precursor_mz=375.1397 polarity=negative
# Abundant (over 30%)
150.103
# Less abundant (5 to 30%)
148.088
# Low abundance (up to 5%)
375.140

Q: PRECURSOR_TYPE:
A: [M-H]-
Q: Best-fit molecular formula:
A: C19H22ClFN4O
Q: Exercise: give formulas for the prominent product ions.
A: 150.103 C8H12N3-, 148.088 C8H10N3-
Q: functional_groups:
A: urea; benzene ring; piperidine; imidazole; aryl fluoride; aryl chloride
Q: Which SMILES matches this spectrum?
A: O=C(NCC1(c2ccc(F)cc2Cl)CC1)N1CCCC(c2ncc[nH]2)C1
Q: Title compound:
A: N-{[1-(2-chloro-4-fluorophenyl)cyclopropyl]methyl}-3-(1H-imidazol-2-yl)piperidine-1-carboxamide
Q: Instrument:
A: Bruker timsTOF Pro 2
Q: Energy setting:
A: stepped 20/40/60 eV
Q: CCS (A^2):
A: 178.8
